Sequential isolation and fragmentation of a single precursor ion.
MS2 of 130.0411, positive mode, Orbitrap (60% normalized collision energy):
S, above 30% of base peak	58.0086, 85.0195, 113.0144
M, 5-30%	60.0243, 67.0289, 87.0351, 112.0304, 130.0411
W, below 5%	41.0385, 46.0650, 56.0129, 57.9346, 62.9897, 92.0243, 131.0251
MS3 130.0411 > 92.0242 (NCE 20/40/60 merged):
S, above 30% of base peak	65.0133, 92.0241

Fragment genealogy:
C4H5FN3O+ -(FH3O)-> C4H2N3+
Adduct	[M+H]+
Formula	C4H4FN3O
Class	Pyrimidines and pyrimidine derivatives
Smiles	c1(N)[nH]c(=O)ncc1F
Name	5-Fluorocytosine
